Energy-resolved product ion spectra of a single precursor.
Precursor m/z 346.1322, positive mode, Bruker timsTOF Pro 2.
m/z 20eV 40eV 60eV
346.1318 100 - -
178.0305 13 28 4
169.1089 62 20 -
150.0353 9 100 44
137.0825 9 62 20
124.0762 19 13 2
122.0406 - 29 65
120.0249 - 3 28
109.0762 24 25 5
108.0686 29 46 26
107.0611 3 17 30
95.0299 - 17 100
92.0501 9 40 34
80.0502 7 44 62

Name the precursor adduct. [M+H]+
Anyone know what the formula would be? C16H16FN5O3
Which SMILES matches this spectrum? COC1CN(C(=O)Cc2noc3ccc(F)cc23)CC1c1c[nH]nn1
